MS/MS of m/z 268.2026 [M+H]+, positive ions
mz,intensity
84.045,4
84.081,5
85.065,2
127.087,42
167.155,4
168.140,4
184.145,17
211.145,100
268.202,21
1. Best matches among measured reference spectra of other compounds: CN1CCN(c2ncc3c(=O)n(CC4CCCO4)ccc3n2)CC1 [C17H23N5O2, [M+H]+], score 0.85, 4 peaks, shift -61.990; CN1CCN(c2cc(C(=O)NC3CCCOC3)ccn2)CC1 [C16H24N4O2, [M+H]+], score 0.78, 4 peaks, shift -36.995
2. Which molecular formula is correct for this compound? C14H25N3O2
3. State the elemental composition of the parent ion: C14H26N3O2+
4. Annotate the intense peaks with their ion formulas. 211.145 C11H19N2O2+; 184.145 C9H18N3O+; 168.140 C10H18NO+; 167.155 C10H19N2+; 127.087 C6H11N2O+; 84.081 C5H10N+; 84.045 C4H6NO+
5. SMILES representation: CC(C)CC(=O)N1CCC(NC(=O)N2CCC2)CC1
6. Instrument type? Bruker timsTOF Pro 2
7. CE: 20 eV
